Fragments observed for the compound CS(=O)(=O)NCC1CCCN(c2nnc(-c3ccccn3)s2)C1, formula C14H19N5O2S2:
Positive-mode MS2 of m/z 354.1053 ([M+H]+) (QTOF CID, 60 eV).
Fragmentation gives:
217.0548	100	C10H9N4S+
105.0452	56
245.0862	50	C12H13N4S+
191.0394	37	C8H7N4S+
162.0126	27	C7H4N3S+
78.0347	26	C5H4N+
123.0141	26
141.0485	25
104.0375	15
79.0421	11	C5H5N+
82.0660	11	C5H8N+
179.0394	9	C7H7N4S+
205.0552	8	C9H9N4S+
231.0707	8	C11H11N4S+
136.0223	8
122.0065	7
177.0358	5
94.0656	5	C6H8N+
96.0812	5	C6H10N+
127.0328	5	C5H7N2S+
